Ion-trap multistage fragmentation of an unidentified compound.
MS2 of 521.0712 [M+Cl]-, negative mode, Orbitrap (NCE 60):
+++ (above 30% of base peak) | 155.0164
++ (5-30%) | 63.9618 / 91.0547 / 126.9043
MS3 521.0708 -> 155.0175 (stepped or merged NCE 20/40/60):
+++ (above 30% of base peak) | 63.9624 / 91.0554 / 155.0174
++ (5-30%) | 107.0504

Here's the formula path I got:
C24H23Cl2N2O5S- -(C17H16Cl2N2O3)-> C7H7O2S-
Chemical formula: C24H23ClN2O5S
Connectivity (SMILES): Cc1ccc(S(=O)(=O)N(CC(=O)Nc2ccc3c(c2)OCCO3)Cc2ccc(Cl)cc2)cc1
